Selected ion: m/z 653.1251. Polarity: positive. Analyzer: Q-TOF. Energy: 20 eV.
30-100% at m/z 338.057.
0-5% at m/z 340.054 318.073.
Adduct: [2M+Na]+. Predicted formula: C14H15ClFNO4.
